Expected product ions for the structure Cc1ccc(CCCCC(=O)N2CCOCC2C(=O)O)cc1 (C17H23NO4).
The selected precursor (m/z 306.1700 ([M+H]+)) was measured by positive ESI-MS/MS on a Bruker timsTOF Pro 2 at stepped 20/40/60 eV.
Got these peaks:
Dominant: m/z 86.060 [C4H8NO+], 105.070 [C8H9+], 131.086 [C10H11+], 132.067 [C5H10NO3+], 175.112 [C12H15O+]
Intermediate: m/z 91.055 [C7H7+], 115.055 [C9H7+], 116.062 [C9H8+], 129.071 [C10H9+]
Minor: m/z 79.054 [C6H7+], 103.055 [C8H7+], 147.117 [C11H15+], 306.171 [C17H24NO4+]
